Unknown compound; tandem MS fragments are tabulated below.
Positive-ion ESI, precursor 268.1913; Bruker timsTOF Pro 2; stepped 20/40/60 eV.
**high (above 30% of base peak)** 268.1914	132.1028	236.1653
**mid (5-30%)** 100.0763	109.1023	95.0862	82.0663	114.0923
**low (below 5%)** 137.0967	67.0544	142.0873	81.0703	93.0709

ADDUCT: [M+H]+
FORMULA: C15H25NO3
SMILES: COCC1CC(O)CN1C(=O)CC1CC2CCC1C2
